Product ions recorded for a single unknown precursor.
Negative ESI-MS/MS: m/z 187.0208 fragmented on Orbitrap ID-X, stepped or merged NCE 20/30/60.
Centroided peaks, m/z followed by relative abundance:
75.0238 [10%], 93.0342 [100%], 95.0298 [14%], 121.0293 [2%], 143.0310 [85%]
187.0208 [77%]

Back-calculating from [M-H]-, 187.0208 + 1.0073 yields a neutral mass of 188.0281 Da.
The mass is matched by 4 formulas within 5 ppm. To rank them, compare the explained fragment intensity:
C8H6F2O3 -2.3 ppm, 100%
C11H5FO2 +3.8 ppm, 52%
C6H8F4S -1.1 ppm, 0%
C5H11Cl2FN2 -1.4 ppm, 0%
Flag: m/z 93.0342 has no C11H5FO2-derived formula; C8H6F2O3 gives C6H5O-.
Best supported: C8H6F2O3, mass error -2.3 ppm, RDBE 5.
Observed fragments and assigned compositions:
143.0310 C7H5F2O-, loss of carbon dioxide (CO2)
95.0298 C6H4F-, loss of C2HFO3
93.0342 C6H5O-, loss of C2F2O2
75.0238 C6H3-, loss of C2H2F2O3
Parts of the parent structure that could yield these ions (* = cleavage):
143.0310 *c1cccc(OC(F)F)c1
93.0342 *Oc1cccc(*)c1
75.0238 *c1cccc(*)c1
Result: 3-(Difluoromethoxy)benzoic acid | C8H6F2O3 | c1cc(OC(F)F)cc(C(=O)O)c1
Some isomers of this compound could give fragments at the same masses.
